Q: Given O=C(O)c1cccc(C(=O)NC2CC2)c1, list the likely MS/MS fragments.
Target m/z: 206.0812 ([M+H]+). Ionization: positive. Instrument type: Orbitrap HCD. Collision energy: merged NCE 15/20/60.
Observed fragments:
mz,intensity,formula
149.023,100,
121.029,14,C7H5O2+
111.044,3,
93.034,2,C6H5O+
65.039,60,
